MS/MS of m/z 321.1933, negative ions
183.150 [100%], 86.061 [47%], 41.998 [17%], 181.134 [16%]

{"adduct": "[M-H]-", "candidate_formulas": "C16H26N4O3 (+0.3 ppm), C9H26N10OS (-1.9 ppm), C11H27ClN8O (+2.9 ppm); 9 CHNOPSFCl formulas within 5 ppm", "formula": "C16H26N4O3", "precursor_ion": "C16H25N4O3-", "smiles": "Cc1noc(C)c1NC(=O)N1CCCC(CNC(=O)C(C)C)C1", "instrument": "Orbitrap ID-X", "collision_energy": "NCE 60%"}
